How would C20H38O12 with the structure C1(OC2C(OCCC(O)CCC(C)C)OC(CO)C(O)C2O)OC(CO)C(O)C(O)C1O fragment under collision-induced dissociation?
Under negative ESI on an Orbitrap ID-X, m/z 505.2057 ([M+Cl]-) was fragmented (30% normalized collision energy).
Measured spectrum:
```
101.0241 (rel. 41) "C4H5O3-"
161.0452 (rel. 46) "C6H9O5-"
307.1747 (rel. 100) "C14H27O7-"
469.2264 (rel. 54) "C20H37O12-"
```
